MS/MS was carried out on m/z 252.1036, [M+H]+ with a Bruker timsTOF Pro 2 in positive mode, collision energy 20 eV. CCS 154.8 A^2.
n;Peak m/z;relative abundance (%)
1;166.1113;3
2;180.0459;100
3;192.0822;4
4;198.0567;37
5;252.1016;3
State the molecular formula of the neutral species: C13H14FNO3. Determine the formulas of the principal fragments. 198.0567 C9H9FNO3+, 192.0822 C11H11FNO+, 180.0459 C9H7FNO2+. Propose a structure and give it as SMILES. c1cc(NC(C)=O)cc(C(=O)OCC2CC2)c1F.
